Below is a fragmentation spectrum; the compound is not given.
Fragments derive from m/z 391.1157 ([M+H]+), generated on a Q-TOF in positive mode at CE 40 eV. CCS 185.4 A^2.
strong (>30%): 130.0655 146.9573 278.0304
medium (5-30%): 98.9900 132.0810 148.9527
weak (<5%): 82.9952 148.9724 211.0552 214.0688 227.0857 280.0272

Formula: C19H22N2O3S2
Smiles: O=C(NCC1CCC1)C1Cc2ccccc2CN1S(=O)(=O)c1cccs1
